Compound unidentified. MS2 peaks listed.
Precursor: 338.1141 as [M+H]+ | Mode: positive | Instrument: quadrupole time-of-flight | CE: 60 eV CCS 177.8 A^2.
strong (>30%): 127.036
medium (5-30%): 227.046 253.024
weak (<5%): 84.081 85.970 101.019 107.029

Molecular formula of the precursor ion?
C16H18F2N3OS+
MS2 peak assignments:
253.024 C11H7F2N2OS+; 227.046 C10H9F2N2S+; 127.036 C7H5F2+
Deduce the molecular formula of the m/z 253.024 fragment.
C11H7F2N2OS+
What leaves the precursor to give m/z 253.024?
C5H11N
Best-fit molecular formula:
C16H17F2N3OS
Groups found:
urea, benzene ring, thiazole, aryl fluoride
SMILES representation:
CN(CC1CC1)C(=O)Nc1ncc(Cc2c(F)cccc2F)s1
